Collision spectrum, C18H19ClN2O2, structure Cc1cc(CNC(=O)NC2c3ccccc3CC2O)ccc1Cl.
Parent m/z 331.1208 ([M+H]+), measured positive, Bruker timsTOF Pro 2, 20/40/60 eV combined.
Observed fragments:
dominant, 30-100%: 133.0652 139.0313 199.0638
intermediate, 5-30%: 105.0704 103.0547 77.0392 115.0547 79.0549 91.0548 150.0919
minor, 0-5%: 73.0404
Collision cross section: 256.6
